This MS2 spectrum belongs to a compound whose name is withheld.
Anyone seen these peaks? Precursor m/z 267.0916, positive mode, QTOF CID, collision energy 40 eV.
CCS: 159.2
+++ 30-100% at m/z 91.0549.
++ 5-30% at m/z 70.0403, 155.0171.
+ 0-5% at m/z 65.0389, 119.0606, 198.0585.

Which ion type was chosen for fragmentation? [M+H]+. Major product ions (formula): 155.0171 C7H7O2S+; 91.0549 C7H7+; 70.0403 C2H4N3+. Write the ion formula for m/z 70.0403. C2H4N3+. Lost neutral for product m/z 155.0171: C4H8N4. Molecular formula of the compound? C11H14N4O2S. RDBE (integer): 7. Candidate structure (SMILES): Cc1ccc(S(=O)(=O)NCCn2cncn2)cc1.
